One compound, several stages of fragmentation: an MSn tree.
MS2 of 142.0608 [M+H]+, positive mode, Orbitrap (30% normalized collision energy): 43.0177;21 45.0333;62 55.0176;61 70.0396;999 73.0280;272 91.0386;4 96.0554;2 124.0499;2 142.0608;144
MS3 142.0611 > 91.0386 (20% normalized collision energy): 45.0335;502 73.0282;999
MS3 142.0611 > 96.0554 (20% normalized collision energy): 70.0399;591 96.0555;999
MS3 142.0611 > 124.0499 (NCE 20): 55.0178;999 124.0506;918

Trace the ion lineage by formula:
C5H8N3O2+ -(CH2O2)-> C4H6N3+
C5H8N3O2+ -(H2O)-> C5H6N3O+
1. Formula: C5H7N3O2
2. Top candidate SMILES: O=C(O)CCn1ccnn1
